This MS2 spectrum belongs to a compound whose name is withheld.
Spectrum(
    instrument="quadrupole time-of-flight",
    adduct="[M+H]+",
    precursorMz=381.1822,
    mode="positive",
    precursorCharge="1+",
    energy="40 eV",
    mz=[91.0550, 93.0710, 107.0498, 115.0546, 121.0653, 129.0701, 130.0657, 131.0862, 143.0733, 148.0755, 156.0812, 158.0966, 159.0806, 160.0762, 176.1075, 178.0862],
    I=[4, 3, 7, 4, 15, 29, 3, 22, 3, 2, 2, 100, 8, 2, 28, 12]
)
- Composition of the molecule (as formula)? C22H24N2O4
- Tentative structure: CNC(=O)COc1cccc(CC(=O)N2CCC3(C2)OCc2ccccc23)c1
